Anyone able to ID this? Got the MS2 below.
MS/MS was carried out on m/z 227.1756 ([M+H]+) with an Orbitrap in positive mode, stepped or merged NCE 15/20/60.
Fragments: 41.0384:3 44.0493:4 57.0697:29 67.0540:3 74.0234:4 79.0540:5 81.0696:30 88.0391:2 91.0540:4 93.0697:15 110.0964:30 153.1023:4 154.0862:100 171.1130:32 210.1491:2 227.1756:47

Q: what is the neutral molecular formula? C12H22N2O2
Report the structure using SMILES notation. CC(C)(C)OC(=O)N1CC2CC(N)CC2C1
